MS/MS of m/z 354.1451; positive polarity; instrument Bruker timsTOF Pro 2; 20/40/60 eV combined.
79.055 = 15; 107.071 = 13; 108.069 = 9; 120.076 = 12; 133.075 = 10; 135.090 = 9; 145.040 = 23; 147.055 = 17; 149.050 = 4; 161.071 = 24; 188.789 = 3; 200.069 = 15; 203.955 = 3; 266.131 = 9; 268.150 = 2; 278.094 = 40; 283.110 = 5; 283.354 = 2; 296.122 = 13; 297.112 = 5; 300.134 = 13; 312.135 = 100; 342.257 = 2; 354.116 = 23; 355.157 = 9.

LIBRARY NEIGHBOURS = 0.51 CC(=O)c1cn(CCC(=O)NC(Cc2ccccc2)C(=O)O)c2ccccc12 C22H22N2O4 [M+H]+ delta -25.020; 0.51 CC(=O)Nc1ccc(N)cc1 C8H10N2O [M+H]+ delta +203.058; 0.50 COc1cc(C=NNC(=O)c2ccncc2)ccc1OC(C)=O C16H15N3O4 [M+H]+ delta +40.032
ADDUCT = [M+H]+
NEUTRAL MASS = 353.1376
CANDIDATE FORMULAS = C9H23ClF3N7S (+0.6 ppm), C19H19N3O4 (+0.8 ppm), C12H19N9O2S (-1.2 ppm), C17H24NO5P (-3.9 ppm), C12H24FN5O2S2 (+6.5 ppm); 67 CHNOPSFCl formulas within 10 ppm
FORMULA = C19H19N3O4
SMILES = CN1CCC(=O)Nc2cc(C(=O)NCc3ccc(C(=O)O)cc3)ccc21
NAME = 4-{[(1-methyl-4-oxo-2,3,4,5-tetrahydro-1H-1,5-benzodiazepin-7-yl)formamido]methyl}benzoic acid
